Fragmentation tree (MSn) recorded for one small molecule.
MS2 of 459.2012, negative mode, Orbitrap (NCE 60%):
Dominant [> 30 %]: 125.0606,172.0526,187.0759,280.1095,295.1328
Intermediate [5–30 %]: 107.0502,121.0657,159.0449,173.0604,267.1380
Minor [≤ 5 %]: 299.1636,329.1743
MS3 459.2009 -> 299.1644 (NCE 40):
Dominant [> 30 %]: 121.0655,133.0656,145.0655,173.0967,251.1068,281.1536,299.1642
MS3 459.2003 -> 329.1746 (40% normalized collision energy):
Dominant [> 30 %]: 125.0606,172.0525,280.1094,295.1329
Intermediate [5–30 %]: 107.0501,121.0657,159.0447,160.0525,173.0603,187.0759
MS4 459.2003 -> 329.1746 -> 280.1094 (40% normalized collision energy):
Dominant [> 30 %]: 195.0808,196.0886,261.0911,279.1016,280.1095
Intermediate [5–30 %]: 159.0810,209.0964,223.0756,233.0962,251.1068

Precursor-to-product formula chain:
C25H31O8- -(C6H8O5)-> C19H23O3-
C25H31O8- -(C5H6O4)-> C20H25O4- -(C2H9O)-> C18H16O3-
{"adduct": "[M-H]-", "formula": "C25H32O8", "class": "Lipids and lipid-like molecules > Steroids and steroid derivatives > Pregnane steroids", "smiles": "CC12C=CC(=O)C=C1CCC1C2C(O)CC2(C)C1CCC2(O)C(=O)COC(=O)CCC(=O)O", "name": "Prednisolone hemisuccinate"}
